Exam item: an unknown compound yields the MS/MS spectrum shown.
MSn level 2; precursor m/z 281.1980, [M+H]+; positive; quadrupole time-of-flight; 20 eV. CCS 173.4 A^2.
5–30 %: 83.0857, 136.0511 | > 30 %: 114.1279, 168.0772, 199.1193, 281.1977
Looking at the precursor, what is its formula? C14H25N4O2+. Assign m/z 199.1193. C8H15N4O2+. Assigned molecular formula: C14H24N4O2. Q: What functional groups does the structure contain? methoxy, urea, pyrazole. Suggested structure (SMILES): COCCn1cc(NC(=O)N(C)C(C)C2(C)CC2)cn1.
